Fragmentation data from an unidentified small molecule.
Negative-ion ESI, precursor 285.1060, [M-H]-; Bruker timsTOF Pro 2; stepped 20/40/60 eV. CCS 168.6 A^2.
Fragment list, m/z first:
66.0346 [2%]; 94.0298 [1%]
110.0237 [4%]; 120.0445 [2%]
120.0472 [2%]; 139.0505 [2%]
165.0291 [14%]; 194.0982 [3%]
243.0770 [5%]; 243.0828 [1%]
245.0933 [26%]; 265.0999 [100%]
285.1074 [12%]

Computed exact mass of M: 286.1129
Composition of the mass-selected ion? C13H15F2N2O3-
Can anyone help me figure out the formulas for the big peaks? 265.0999 C13H14FN2O3-, 245.0933 C13H13N2O3-, 165.0291 C7H5N2O3-
Determine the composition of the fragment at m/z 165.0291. C7H5N2O3-
Which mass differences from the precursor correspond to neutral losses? FH (hydrogen fluoride) to 265.0999
MolecularFormula: C13H16F2N2O3
Number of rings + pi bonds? 6
Substructures: amide; furan
Identify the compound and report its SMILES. NC(=O)c1ccc(CNC(=O)C2CCCC(F)(F)C2)o1
